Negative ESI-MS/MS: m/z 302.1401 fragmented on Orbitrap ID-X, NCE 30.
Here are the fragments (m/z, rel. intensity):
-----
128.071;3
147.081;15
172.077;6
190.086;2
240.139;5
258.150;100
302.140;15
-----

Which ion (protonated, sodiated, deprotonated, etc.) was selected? [M-H]-. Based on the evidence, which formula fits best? C17H21NO4. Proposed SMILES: Cc1cc2c(cc1C)OC(C(=O)N1CCCC(C(=O)O)C1)C2.
